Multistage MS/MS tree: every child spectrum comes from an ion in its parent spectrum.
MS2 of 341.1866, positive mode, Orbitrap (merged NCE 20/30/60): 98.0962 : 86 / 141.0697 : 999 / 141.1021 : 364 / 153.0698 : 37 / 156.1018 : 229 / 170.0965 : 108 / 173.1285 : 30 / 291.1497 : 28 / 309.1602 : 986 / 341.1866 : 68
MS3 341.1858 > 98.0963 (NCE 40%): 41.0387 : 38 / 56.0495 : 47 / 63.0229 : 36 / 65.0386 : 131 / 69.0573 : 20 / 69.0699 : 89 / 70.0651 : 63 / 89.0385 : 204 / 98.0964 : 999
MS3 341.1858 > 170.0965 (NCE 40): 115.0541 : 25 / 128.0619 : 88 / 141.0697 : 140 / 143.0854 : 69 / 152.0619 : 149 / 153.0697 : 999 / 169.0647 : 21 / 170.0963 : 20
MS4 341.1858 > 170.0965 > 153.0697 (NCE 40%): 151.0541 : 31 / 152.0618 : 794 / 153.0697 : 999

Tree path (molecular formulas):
C20H25N2O3+ -(C14H13NO3)-> C6H12N+
C20H25N2O3+ -(C8H13NO3)-> C12H12N+ -(H3N)-> C12H9+
Adduct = [M+H]+
Formula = C20H24N2O3
Smiles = COC(=O)N1CCC(CNC(=O)Cc2cccc3ccccc23)CC1
